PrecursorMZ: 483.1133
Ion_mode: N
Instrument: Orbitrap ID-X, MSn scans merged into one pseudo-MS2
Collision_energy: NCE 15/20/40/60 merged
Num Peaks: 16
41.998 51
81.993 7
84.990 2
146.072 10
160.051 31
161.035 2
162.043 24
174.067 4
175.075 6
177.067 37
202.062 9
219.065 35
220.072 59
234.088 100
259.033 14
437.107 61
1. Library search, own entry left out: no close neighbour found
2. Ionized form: [M+HCOO]-
3. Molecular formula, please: C19H17F3N4O5
4. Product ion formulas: 437.107 C19H16F3N4O5-, 234.088 C11H12N3O3-, 220.072 C10H10N3O3-
5. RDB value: 12
6. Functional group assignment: amide, methoxy, benzene ring, pyridine, pyrimidine, trifluoromethyl
7. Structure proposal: COc1c(C)cnc2c1c(=O)n(CC(=O)Nc1ccc(OC(F)(F)F)cc1)c(=O)n2C
